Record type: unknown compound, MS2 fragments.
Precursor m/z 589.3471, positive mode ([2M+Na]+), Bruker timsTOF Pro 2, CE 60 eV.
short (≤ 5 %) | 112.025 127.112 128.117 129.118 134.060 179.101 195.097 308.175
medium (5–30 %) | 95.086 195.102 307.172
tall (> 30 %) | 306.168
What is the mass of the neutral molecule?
283.1784
What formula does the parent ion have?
C30H50N2NaO8+
Key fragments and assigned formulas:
306.168 C15H25NNaO4+; 195.102 C11H15O3+; 95.086 C7H11+
Peak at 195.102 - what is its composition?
C11H15O3+
Elemental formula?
C15H25NO4
Rings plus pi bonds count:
4
What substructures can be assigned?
carboxylic acid; amide; methoxy; piperidine
Which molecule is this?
1-[1-(2-methoxyethyl)cyclopentanecarbonyl]piperidine-4-carboxylic acid
SMILES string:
COCCC1(C(=O)N2CCC(C(=O)O)CC2)CCCC1
